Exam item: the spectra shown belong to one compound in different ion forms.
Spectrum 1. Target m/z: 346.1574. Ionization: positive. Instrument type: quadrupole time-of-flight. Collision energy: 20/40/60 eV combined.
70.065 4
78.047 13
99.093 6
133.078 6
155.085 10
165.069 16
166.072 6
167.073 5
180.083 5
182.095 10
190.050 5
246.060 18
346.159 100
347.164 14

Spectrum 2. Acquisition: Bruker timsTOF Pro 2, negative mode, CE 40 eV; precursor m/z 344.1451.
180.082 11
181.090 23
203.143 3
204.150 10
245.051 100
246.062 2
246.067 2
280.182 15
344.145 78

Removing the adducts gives 345.1501 from 346.1574 as [M+H]+, 345.1524 from 344.1451 as [M-H]-.
Elemental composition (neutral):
C18H23N3O2S
Formula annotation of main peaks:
from the [M+H]+ precursor, 246.060 C13H12NO2S+; 99.093 C5H11N2+; 78.047 C6H6+; 70.065 C4H8N+
Structural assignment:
CN1CCN(Cc2cccc(NS(=O)(=O)c3ccccc3)c2)CC1
